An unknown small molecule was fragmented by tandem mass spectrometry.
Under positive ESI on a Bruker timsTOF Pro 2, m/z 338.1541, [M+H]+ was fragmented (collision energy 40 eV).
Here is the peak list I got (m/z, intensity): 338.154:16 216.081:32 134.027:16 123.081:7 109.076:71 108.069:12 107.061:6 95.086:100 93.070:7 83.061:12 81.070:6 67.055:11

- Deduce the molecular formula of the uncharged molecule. C16H23N3O3S
- Structural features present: amide; pyrazole
- Candidate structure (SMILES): Cn1cc(C2CS(=O)(=O)CCN2C(=O)CC2=CCCCC2)cn1
